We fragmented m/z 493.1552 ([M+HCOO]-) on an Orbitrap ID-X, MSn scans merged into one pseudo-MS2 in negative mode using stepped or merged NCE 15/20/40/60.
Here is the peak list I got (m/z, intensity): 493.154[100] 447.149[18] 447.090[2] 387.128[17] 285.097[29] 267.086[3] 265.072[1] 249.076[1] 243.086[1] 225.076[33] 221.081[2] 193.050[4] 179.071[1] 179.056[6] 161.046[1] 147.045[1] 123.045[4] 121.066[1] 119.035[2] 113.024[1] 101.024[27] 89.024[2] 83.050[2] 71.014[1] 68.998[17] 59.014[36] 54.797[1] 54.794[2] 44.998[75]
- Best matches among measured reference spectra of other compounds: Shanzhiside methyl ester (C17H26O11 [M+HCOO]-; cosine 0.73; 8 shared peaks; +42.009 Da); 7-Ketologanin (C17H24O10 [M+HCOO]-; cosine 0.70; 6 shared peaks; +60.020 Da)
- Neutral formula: C19H28O12
- Fragment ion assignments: 285.097 C13H17O7-; 225.076 C11H13O5-; 101.024 C4H5O3-; 59.014 C2H3O2-; 44.998 CHO2-
- Loss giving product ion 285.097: C7H12O7
- Identify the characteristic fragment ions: 59.014 = acetate or sugar cross-ring ion
- Assign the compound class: Prenol lipids / Terpene glycosides
- Biosynthetic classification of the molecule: Terpenoids / Monoterpenoids / Iridoids monoterpenoids
- Give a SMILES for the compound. COC(=O)C1=COC(OC2OC(CO)C(O)C(O)C2O)C2C1C(O)CC2(C)OC(C)=O
- Name: 8-O-Acetyl shanzhiside methyl ester
- What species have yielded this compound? Barleria lupulina, Barleria prionitis, Phlomoides rotata and 7 more
